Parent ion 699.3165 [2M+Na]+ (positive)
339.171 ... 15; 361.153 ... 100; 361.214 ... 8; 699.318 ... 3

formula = C20H22N2O3
instrument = Bruker timsTOF Pro 2
collision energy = 20 eV
ccs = 265.1
